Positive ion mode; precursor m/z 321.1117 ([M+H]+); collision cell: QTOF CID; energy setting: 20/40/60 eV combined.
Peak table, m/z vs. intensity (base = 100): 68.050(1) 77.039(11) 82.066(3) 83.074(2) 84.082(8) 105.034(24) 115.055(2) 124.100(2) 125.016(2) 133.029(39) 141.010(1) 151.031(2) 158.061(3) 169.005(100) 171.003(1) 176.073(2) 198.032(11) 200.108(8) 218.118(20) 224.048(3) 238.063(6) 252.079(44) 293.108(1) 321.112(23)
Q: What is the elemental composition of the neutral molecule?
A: C15H17ClN4O2
Q: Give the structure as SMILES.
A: C1CCC(n2ccnn2)CN1Cc1cccc(C(=O)O)c1Cl
